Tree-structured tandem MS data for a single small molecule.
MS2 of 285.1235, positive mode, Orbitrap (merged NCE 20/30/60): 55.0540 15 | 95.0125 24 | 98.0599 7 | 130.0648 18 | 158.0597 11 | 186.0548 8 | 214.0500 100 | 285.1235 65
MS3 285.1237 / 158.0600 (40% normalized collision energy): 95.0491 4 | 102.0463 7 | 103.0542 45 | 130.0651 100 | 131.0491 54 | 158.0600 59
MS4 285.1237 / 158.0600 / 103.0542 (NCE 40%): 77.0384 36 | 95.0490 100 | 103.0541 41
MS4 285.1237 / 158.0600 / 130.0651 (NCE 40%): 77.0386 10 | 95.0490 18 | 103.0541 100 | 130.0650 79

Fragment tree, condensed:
C16H17N2O3+, minus C6H9NO2 gives C10H8NO+, minus C2HNO gives C8H7+
C16H17N2O3+, minus C6H9NO2 gives C10H8NO+, minus CO gives C9H8N+
Adduct: [M+H]+
Formula: C16H16N2O3
Name: N-[3-(1-pyrrolidinylcarbonyl)phenyl]-2-furamide
Smiles: O=C(Nc1cccc(C(=O)N2CCCC2)c1)c1ccco1
